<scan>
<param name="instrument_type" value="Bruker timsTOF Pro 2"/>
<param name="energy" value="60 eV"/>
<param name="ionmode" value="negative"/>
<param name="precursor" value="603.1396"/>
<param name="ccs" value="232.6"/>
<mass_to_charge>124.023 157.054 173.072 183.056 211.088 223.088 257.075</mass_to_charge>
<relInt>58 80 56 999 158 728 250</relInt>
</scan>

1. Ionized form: [2M-H]-
2. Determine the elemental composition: C15H14N2O3S
3. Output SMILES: C(=O)(Nc1cccc(CC(=O)O)c1)c1csc(C2CC2)n1
